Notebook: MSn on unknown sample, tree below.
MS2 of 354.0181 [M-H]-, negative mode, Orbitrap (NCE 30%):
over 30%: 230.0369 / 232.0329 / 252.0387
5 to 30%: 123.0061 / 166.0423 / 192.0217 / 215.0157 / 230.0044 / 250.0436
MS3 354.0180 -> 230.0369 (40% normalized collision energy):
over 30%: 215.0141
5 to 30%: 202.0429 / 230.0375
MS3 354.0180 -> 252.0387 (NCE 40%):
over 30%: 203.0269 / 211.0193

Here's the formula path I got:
C13H12ClF3NO3S- -(FH3O3S)-> C13H9ClF2N-
What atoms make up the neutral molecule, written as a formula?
C13H13ClF3NO3S
Structure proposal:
CN(C(=O)CCC(F)(F)F)C1CS(=O)(=O)c2ccc(Cl)cc21
